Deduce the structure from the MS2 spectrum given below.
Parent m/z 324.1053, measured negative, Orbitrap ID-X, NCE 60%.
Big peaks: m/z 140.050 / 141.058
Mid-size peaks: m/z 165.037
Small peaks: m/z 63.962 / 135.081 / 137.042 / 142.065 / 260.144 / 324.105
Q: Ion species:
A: [M-H]-
Q: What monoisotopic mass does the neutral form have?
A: 325.1136
Q: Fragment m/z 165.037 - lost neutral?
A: C10H9NO
Q: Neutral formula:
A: C19H19NO2S
Q: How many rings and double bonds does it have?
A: 11
Q: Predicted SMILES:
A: Cc1cc(C)cc(C)c1S(=O)(=O)Nc1cccc2ccccc12
